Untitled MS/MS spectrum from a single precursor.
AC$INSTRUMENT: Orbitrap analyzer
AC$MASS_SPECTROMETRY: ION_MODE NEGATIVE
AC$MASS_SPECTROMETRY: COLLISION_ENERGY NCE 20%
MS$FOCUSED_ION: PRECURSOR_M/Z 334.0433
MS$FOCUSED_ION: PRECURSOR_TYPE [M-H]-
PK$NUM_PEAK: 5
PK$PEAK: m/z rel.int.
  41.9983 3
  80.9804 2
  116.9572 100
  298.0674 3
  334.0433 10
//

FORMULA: C15H14ClN3O2S
SMILES: Cn1cc(-c2ccco2)nc1CCNC(=O)c1ccc(Cl)s1
